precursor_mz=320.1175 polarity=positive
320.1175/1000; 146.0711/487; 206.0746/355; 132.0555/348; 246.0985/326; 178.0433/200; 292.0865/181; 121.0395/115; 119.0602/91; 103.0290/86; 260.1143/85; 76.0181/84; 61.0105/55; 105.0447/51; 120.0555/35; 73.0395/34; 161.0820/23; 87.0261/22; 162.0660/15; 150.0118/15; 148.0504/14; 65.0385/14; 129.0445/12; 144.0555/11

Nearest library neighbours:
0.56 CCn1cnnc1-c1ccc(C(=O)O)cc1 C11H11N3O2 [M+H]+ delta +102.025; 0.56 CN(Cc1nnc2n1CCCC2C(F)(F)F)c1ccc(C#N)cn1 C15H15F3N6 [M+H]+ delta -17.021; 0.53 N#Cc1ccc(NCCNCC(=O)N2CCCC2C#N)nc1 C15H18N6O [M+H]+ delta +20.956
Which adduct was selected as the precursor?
[M+H]+
What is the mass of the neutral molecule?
319.1103
Which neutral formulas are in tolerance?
C14H17N5O2S (-0.2 ppm), C15H23Cl2NO2 (-1.1 ppm), C8H20Cl2FN7O (+3.7 ppm), C11H18FN5O3S (-3.8 ppm), C13H21NO6S (+4.0 ppm); 28 CHNOPSFCl formulas within 5 ppm
Predicted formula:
C14H17N5O2S
Best-matching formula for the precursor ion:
C14H18N5O2S+
Can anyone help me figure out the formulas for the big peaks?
292.0865 C12H14N5O2S+; 260.1143 C12H14N5O2+; 246.0985 C11H12N5O2+; 132.0555 C7H6N3+; 119.0602 C7H7N2+; 103.0290 C6H3N2+; 76.0181 C5H2N+; 61.0105 C2H5S+
Structure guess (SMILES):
CC(=O)NCc1nc(-c2ccc(N3CCSCC3)nc2)no1
Exam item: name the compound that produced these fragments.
N-({3-[6-(THIOMORPHOLIN-4-YL)PYRIDIN-3-YL]-1,2,4-OXADIAZOL-5-YL}METHYL)ACETAMIDE
MS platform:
Orbitrap ID-X, MSn scans merged into one pseudo-MS2
Energy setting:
merged NCE 20/40/45/60
